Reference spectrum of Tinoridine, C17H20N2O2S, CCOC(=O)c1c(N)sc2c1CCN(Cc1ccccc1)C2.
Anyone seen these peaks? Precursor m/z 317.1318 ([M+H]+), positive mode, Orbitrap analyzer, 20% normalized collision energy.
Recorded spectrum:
mz 91.0539 abund 14
mz 120.0804 abund 62
mz 170.0271 abund 2
mz 198.0584 abund 100
mz 212.0743 abund 2
mz 317.1317 abund 3
